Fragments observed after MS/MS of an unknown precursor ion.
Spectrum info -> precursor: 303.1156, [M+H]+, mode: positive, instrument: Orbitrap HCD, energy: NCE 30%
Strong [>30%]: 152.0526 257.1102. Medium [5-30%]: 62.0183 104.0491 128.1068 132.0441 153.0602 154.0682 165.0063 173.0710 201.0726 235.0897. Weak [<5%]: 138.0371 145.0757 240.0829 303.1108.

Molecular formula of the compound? C16H18N2O2S. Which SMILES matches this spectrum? CCc1ccc(C(C)=NNC(=O)C(O)c2ccccc2)s1. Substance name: N'-[1-(5-ethyl-2-thienyl)ethylidene]-2-hydroxy-2-phenylacetohydrazide.
